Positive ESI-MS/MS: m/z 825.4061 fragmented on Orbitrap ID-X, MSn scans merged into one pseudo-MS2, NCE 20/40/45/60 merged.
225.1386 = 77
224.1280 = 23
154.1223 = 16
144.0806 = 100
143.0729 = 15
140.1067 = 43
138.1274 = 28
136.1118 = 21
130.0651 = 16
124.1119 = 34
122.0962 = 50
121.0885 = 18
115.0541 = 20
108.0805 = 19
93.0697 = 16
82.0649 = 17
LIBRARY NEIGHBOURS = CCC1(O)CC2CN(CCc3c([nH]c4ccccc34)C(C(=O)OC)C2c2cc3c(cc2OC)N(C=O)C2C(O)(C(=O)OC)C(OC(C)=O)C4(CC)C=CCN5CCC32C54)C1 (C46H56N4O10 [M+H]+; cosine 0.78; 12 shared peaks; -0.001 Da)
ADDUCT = [M+H]+
NEUTRAL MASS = 824.3996
FORMULA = C46H56N4O10
FRAGMENTS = 225.1386 C15H17N2+, 224.1280 C12H18NO3+, 144.0806 C10H10N+, 138.1274 C9H16N+, 136.1118 C9H14N+, 124.1119 C8H14N+, 122.0962 C8H12N+, 115.0541 C9H7+
CLASS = Alkaloids and derivatives / Vinca alkaloids
SMILES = CCC1(O)CC2CN(CCc3c([nH]c4ccccc34)C(C(=O)OC)(c3cc4c(cc3OC)N(C=O)C3C(O)(C(=O)OC)C(OC(C)=O)C5(CC)C=CCN6CCC43C65)C2)C1
NAME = vincristine
